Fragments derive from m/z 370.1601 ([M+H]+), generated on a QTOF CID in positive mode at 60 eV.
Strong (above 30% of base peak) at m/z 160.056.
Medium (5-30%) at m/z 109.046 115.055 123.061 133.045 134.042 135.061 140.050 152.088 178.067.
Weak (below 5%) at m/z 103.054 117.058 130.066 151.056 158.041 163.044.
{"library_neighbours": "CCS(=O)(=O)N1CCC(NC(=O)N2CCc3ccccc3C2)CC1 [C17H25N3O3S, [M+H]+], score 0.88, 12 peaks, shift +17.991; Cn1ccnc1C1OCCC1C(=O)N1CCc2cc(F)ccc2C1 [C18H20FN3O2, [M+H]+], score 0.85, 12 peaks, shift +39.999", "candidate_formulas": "C17H24FN3O3S (+1.6 ppm), C11H25FN7O2PS (+4.4 ppm), C15H28ClNO7 (-7.1 ppm), C13H20FN9OS (+8.9 ppm); 75 CHNOPSFCl formulas within 10 ppm", "formula": "C17H24FN3O3S", "smiles": "CS(=O)(=O)N1CCC(CNC(=O)N2CCc3cc(F)ccc3C2)CC1"}
